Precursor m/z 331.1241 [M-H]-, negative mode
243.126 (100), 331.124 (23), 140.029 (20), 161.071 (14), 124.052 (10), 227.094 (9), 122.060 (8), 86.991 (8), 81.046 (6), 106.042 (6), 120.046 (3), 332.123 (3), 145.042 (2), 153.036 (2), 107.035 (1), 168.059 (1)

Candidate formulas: C16H20N4O2S (+2.0 ppm), C13H18F6N2O (-2.9 ppm), C13H19ClF2N6 (-4.2 ppm), C8H16F4N8O2 (-5.6 ppm), C12H22F2O8 (+9.3 ppm); 64 CHNOPSFCl formulas within 10 ppm
Assigned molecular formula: C16H20N4O2S
Annotated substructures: amide, methoxy, thioether, benzene ring, pyrimidine
Structure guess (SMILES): COc1ccc(CNC(=O)C(C)Sc2nc(C)cc(N)n2)cc1
Instrument: Bruker timsTOF Pro 2
Collision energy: stepped 20/40/60 eV
CCS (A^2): 174.8
